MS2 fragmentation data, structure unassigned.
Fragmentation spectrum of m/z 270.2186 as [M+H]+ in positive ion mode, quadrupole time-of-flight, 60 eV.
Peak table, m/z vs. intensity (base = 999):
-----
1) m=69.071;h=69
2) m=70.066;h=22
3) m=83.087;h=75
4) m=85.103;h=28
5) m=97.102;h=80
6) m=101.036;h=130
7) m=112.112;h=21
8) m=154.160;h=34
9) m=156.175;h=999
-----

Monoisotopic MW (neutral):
269.2103
Can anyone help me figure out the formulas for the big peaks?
156.175 C10H22N+, 101.036 C3H5N2O2+, 97.102 C7H13+
Formula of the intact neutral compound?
C14H27N3O2
Enter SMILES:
C1CCC(CC)(CC)CCN1C(=O)CNC(=O)NC
